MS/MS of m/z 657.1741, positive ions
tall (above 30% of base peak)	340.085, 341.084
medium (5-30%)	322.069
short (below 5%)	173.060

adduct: [2M+Na]+
formula: C16H16ClN3O2
smiles: O=C1CCCC(CNC(=O)c2ccc3ccc(Cl)cc3n2)N1
instrument: Bruker timsTOF Pro 2
collision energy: 60 eV
ccs: 248.3
